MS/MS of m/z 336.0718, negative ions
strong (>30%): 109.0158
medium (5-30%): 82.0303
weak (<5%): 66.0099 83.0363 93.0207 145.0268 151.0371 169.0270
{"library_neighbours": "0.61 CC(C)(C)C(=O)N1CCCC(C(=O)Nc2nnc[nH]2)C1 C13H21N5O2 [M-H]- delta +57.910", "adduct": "[M-H]-", "candidate_formulas": "C14H10F3N5O2 (+1.2 ppm), C11H20ClN5OS2 (-2.1 ppm), C18H18Cl2FN (-2.8 ppm), C8H21ClFN5O2S2 (-5.5 ppm), C14H22Cl2NO2P (+7.6 ppm); 85 CHNOPSFCl formulas within 10 ppm", "formula": "C14H10F3N5O2", "fragments": "109.0158 C3HN4O-, 83.0363 C2H3N4-, 82.0303 C4H4NO-", "smiles": "C(=O)(Nc1nnc[nH]1)c1c(-c2ccc(C(F)(F)F)cc2)noc1C", "instrument": "Bruker timsTOF Pro 2", "collision_energy": "60 eV", "ccs": "171.3"}
